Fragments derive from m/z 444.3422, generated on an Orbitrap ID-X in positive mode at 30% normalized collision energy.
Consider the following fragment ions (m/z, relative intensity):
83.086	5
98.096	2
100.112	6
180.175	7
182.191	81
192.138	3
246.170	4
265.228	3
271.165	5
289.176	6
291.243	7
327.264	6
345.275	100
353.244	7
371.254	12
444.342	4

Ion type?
[M+H]+
Determine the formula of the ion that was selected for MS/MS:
C23H46N3O5+
Peak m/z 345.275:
C18H37N2O4+
Loss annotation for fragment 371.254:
C4H11N
What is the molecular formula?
C23H45N3O5
Functional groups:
alcohol; tertiary amine; urea; piperidine
Which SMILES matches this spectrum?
CC(C)(C)NC(=O)N(CCCCCCN1CC(O)C(O)C(O)C1CO)C1CCCCC1
